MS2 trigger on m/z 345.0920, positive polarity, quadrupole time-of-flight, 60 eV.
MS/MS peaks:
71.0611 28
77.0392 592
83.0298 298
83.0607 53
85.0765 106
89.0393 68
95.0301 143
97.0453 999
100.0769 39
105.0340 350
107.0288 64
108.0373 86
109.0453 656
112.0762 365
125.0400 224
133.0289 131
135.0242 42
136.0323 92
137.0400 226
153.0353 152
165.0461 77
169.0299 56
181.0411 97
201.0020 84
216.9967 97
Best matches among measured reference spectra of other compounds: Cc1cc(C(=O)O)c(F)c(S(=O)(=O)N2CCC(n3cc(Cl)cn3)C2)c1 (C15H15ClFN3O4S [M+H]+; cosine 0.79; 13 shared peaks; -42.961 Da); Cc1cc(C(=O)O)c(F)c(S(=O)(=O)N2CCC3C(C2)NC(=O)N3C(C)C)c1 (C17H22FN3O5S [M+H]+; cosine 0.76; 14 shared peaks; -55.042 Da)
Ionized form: [M+H]+
Top-ranked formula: C14H17FN2O5S
Notable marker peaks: 109.0453 = fluorobenzyl; 105.0340 = benzoyl
IHD? 7
Structure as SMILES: Cc1cc(C(=O)O)c(F)c(S(=O)(=O)N2CCC(=O)N(C)CC2)c1
